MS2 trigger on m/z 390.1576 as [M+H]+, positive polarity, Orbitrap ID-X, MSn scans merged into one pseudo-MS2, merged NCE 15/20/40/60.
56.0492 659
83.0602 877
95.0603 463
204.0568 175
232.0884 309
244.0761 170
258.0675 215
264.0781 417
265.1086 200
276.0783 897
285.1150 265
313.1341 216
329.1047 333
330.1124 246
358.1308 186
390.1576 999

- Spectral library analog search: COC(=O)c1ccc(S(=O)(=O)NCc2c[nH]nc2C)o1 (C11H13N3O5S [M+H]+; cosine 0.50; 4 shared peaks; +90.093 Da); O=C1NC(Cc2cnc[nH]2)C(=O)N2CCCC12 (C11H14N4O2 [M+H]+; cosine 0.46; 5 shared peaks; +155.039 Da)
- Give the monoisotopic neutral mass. 389.1499
- Molecular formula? C18H20FN5O4
- Peak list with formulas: 276.0783 C13H11FN3O3+; 264.0781 C12H11FN3O3+; 95.0603 C5H7N2+; 83.0602 C4H7N2+; 56.0492 C3H6N+
- Unsaturation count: 11
- Propose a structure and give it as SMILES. OC(=O)c1cn(C2CC2)c2nc(N3CC(=NOC)C(CN)C3)c(F)cc2c1=O
- Name: Gemifloxacin
